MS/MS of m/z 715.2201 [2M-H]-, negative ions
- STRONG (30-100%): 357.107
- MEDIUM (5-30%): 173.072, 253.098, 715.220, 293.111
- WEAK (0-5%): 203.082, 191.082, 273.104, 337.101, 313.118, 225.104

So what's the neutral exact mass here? 358.1140
Formula: C16H17F3N2O4
Fragment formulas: 357.107 C16H16F3N2O4-; 337.101 C16H15F2N2O4-; 293.111 C15H15F2N2O2-; 273.104 C15H14FN2O2-; 203.082 C11H11N2O2-; 173.072 C10H9N2O-
Annotated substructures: carboxylic acid; amide; benzene ring; pyrrolidine; trifluoromethyl
SMILES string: CC(=O)NCc1ccc(C(=O)N2CC(C(=O)O)C(C(F)(F)F)C2)cc1
Which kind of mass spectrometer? Bruker timsTOF Pro 2
Energy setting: stepped 20/40/60 eV
Collision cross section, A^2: 243.7
